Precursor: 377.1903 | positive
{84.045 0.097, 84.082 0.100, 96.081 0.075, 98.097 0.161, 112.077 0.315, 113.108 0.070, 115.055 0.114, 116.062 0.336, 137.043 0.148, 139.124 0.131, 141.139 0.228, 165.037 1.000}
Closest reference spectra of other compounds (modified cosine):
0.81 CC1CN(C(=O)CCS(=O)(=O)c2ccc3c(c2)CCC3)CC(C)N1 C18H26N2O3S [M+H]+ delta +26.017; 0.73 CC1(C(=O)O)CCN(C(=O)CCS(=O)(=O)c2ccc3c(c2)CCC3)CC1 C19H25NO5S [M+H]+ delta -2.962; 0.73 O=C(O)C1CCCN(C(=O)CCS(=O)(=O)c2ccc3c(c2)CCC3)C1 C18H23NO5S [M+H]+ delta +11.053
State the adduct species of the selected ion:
[M+H]+
Formula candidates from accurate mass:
C20H28N2O3S (+2.6 ppm), C17H27ClF2N4O (-3.0 ppm), C16H32F3O2PS (+4.7 ppm); 75 CHNOPSFCl formulas within 10 ppm
Molecular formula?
C20H28N2O3S
What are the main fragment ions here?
165.037 C9H9OS+; 141.139 C8H17N2+; 139.124 C8H15N2+; 137.043 C8H9S+; 116.062 C9H8+; 115.055 C9H7+; 112.077 C6H10NO+; 98.097 C6H12N+
What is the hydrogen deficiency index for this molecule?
8
SMILES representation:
O=C(CCS(=O)(=O)c1ccc2c(c1)CCC2)N1CCCN2CCCC2C1
Instrument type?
Bruker timsTOF Pro 2
Collision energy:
60 eV
Collision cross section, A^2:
188.4
